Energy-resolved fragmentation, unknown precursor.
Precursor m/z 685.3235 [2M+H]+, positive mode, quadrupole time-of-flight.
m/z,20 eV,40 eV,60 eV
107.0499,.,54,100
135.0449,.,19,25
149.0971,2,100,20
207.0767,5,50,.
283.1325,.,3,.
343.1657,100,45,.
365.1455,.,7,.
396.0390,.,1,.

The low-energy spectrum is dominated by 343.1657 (C19H23N2O4+), the high-energy spectrum by 107.0499 (C7H7O+).
FORMULA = C19H22N2O4
SMILES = CC(C)Oc1ccc(CNC(=O)NCc2ccc3c(c2)OCO3)cc1
